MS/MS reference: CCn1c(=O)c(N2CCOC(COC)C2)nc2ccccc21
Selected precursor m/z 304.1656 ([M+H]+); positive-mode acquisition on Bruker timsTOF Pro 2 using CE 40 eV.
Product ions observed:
# MAJOR [over 30%]
161.0714; 188.0822; 216.1136
# MODERATE [5 to 30%]
119.0608; 133.0764; 147.0557; 175.0853; 189.1027; 200.0821; 202.0979
# MINOR [up to 5%]
171.0555; 174.0683
Collision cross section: 167.2
